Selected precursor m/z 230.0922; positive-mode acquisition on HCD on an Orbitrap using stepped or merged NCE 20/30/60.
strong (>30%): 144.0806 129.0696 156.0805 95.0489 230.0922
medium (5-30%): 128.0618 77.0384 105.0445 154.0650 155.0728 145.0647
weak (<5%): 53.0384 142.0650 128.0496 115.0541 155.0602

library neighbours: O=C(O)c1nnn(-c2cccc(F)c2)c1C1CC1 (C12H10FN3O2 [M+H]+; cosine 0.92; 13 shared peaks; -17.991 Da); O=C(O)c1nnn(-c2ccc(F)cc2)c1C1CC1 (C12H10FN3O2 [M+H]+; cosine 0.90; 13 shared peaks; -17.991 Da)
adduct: [M+H]+
candidate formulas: C12H11N3O2 (-0.9 ppm), C7H12ClN7 (+2.8 ppm), C7H14F3N3S (-4.9 ppm); 5 CHNOPSFCl formulas within 5 ppm
formula: C12H11N3O2
smiles: O=C(O)c1nnn(-c2ccccc2)c1C1CC1
